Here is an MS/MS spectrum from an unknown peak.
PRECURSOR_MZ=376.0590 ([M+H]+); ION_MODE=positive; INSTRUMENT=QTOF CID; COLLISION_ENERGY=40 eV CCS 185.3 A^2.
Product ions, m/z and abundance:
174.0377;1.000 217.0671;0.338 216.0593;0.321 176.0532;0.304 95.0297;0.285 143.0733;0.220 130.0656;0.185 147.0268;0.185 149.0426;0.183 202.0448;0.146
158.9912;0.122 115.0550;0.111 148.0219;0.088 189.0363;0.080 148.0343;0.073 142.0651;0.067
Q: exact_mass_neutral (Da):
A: 375.0511
Q: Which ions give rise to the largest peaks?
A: 216.0593 C11H10N3S+; 158.9912 C6H4FO2S+; 95.0297 C6H4F+
Q: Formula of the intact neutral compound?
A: C17H14FN3O2S2
Q: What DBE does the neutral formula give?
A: 12
Q: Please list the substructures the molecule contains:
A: aniline nitrogen; sulfonamide; benzene ring; aryl fluoride
Q: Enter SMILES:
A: O=S(=O)(Nc1nnc(C2(c3ccccc3)CC2)s1)c1ccc(F)cc1
Q: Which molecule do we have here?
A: 4-fluoro-N-[5-(1-phenylcyclopropyl)-1,3,4-thiadiazol-2-yl]benzene-1-sulfonamide
